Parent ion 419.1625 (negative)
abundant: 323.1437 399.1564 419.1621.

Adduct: [M-H]-
What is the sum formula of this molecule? C19H27F3N2O3S
Composition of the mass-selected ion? C19H26F3N2O3S-
Groups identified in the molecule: amide, sulfonamide, benzene ring, trifluoromethyl
Any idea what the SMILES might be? O=C(c1cc(C)c(C)c(S(=O)(=O)NC)c1)N(CCC(F)(F)F)C1CCCCC1
Name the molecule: N-cyclohexyl-3,4-dimethyl-5-(methylsulfamoyl)-N-(3,3,3-trifluoropropyl)benzamide
Instrument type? Bruker timsTOF Pro 2
CE: 20 eV
Collision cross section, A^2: 199.1
